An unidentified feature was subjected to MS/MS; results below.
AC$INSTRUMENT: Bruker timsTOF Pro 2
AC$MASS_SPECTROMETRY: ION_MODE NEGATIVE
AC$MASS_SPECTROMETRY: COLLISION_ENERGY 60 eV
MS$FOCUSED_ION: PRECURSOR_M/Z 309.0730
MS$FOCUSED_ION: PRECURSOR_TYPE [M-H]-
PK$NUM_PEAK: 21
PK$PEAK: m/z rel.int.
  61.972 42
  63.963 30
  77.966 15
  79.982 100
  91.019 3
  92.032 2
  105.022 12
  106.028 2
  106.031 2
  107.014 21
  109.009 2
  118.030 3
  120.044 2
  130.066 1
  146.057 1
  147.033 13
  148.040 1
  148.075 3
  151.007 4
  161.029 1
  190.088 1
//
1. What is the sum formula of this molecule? C11H16F2N2O4S
2. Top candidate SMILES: c1(C(=O)N(CCC)CC(F)F)cc(S(N)(=O)=O)c(C)o1
